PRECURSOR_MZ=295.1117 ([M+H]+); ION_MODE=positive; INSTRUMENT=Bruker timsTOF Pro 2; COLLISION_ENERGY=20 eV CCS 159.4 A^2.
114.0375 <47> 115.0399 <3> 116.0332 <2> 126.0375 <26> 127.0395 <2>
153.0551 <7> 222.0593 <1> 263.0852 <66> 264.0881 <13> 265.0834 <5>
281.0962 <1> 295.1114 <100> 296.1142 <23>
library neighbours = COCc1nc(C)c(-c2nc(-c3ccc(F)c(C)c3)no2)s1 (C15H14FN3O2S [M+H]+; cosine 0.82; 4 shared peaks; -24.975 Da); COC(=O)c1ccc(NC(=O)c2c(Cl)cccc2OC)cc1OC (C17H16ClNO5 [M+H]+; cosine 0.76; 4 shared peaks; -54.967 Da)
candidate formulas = C8H17F3N2O6 (+1.9 ppm), C14H18N2O3S (+2.1 ppm), C13H23ClO3S (-4.1 ppm), C15H19O4P (+7.9 ppm); 37 CHNOPSFCl formulas within 10 ppm
formula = C14H18N2O3S
fragments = 263.0852 C13H15N2O2S+, 126.0375 C6H8NS+, 114.0375 C5H8NS+
neutral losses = CH4O (methanol) to 263.0852
name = methyl 5-({[(2,4-dimethyl-1,3-thiazol-5-yl)methyl]amino}methyl)-2-methylfuran-3-carboxylate
smiles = COC(=O)c1cc(CNCc2sc(C)nc2C)oc1C
